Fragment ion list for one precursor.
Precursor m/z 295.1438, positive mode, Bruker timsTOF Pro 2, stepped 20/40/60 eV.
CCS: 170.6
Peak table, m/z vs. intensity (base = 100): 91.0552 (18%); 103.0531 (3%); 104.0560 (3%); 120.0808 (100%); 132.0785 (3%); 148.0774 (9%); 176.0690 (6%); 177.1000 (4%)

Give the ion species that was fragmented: [M+H]+. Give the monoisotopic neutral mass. 294.1368. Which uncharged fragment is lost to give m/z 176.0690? C8H9N. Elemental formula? C18H18N2O2. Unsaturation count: 11. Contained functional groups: amide; benzene ring. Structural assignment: O=C(Cc1ccccc1)NCC(=O)N1CCc2ccccc21. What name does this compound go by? N-[2-(2,3-dihydro-1H-indol-1-yl)-2-oxoethyl]-2-phenylacetamide.
